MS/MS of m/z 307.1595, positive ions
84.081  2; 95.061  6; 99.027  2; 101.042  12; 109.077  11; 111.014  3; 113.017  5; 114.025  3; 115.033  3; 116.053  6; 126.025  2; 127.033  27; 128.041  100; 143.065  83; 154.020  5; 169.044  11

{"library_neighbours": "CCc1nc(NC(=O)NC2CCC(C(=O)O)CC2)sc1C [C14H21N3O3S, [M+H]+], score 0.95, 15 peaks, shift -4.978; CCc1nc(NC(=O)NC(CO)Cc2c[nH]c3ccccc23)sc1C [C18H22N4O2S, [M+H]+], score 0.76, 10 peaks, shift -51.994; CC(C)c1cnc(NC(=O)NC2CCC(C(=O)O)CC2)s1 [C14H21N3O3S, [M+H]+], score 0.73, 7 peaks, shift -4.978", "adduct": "[M+H]+", "neutral_mass": "306.1514", "candidate_formulas": "C15H22N4OS (+2.6 ppm), C7H21ClF2N8O (+8.9 ppm), C12H18N8O2 (-10.0 ppm); 27 CHNOPSFCl formulas within 10 ppm", "formula": "C15H22N4OS", "smiles": "CCc1nc(NC(=O)NCC2CCC(C#N)CC2)sc1C", "instrument": "Bruker timsTOF Pro 2", "collision_energy": "60 eV", "ccs": "183.9"}
